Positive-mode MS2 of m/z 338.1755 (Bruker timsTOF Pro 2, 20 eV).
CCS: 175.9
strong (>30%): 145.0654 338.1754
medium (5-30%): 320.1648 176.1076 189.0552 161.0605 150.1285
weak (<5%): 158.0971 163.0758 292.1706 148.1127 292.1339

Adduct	[M+H]+
Formula	C21H23NO3
Groups	lactone; amide; benzene ring
Smiles	CCc1cccc(CC)c1NC(=O)C1(C)Cc2ccccc2C(=O)O1
Name	N-(2,6-diethylphenyl)-3-methyl-1-oxo-3,4-dihydro-1H-2-benzopyran-3-carboxamide
